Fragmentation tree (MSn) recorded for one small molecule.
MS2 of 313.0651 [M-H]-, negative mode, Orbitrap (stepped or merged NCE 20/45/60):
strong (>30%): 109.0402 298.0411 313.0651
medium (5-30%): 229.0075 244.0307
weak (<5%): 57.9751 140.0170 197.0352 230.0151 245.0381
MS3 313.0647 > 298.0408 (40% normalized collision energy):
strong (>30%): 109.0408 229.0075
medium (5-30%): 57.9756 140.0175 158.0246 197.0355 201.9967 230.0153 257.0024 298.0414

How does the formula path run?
C16H13N2O3S- -(CH3)-> C15H10N2O3S-
Q: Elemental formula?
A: C16H14N2O3S
Q: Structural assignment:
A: COc1ccc2oc(-c3csc(NC(=O)C4CC4)n3)cc2c1
